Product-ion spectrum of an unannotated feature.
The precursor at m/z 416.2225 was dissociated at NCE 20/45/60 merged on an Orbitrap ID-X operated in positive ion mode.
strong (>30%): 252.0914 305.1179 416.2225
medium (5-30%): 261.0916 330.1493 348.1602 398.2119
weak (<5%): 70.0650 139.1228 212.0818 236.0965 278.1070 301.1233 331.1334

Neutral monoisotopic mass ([M+H]+): 416.2225 - 1.0073 = 415.2152 Da
My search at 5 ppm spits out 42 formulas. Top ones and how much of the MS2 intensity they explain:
C19H31ClFN5O2 +0.5 ppm, 98%
C20H29N7OS -0.5 ppm, 100%
C14H28F3N7O4 -0.6 ppm, 98%
C20H35ClN3O2P -0.8 ppm, 98%
C21H35Cl2N3O -1.2 ppm, 98%
Looks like C20H29N7OS is the answer: fragments fit, -0.5 ppm, RDBE 10.
Diagnostic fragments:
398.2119 C20H28N7S+, loss of water (H2O)
348.1602 C15H22N7OS+, loss of C5H8
330.1493 C15H20N7S+, loss of C5H10O
305.1179 C13H17N6OS+, loss of C7H13N
261.0916 C11H13N6S+, loss of C9H17NO
Bond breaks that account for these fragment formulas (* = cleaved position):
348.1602 *N1CCN(C(=O)c2nc(N3CCSCC3)c3cn(C)nc3n2)CC1
Thus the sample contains 4-[6-(4-CYCLOPENTYLPIPERAZINE-1-CARBONYL)-2-METHYL-2H-PYRAZOLO[3,4-D]PYRIMIDIN-4-YL]THIOMORPHOLINE (C20H29N7OS), drawn as C1CN(C2CCCC2)CCN1C(=O)c1nc(N2CCSCC2)c2cn(C)nc2n1.
